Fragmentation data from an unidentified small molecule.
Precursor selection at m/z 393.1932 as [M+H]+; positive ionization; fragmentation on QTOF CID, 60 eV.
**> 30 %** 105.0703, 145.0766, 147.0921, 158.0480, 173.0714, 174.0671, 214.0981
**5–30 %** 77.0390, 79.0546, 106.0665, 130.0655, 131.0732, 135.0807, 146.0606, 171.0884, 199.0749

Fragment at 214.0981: C12H12N3O+
Determine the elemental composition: C22H24N4O3
What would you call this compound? N'-[1-(2-methoxyphenyl)ethyl]-N-[3-methyl-1-(4-methylphenyl)-1H-pyrazol-5-yl]ethanediamide
Structure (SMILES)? COc1ccccc1C(C)NC(=O)C(=O)Nc1cc(C)nn1-c1ccc(C)cc1
